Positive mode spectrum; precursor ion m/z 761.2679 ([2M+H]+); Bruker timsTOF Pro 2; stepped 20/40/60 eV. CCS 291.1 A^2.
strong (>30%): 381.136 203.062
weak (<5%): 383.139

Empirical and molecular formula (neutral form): C20H17FN4O3
Ion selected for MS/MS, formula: C40H35F2N8O6+
Write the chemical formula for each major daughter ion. 381.136 C20H18FN4O3+
